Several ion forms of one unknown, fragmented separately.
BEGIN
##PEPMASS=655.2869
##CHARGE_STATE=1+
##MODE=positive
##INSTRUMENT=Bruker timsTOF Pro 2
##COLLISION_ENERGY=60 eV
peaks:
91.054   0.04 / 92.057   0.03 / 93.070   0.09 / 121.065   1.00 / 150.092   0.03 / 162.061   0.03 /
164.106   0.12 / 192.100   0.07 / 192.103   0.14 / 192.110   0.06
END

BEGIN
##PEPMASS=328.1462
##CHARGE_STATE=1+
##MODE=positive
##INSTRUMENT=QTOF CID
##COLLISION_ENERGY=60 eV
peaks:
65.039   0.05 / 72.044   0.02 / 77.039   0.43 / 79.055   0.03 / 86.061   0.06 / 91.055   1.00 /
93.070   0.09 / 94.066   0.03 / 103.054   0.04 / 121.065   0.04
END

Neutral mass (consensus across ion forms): 327.1398 from 655.2869 as [2M+H]+; 327.1389 from 328.1462 as [M+H]+
Question: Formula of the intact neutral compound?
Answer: C18H18FN3O2
Question: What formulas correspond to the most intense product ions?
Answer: from the [M+H]+ precursor, 93.070 C7H9+, 91.055 C7H7+, 86.061 C4H8NO+, 77.039 C6H5+, 65.039 C5H5+
Question: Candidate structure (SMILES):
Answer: CN(C)C(=O)COc1cccc(CNc2cccc(F)c2C#N)c1
Question: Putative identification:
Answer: 2-(3-{[(2-cyano-3-fluorophenyl)amino]methyl}phenoxy)-N,N-dimethylacetamide
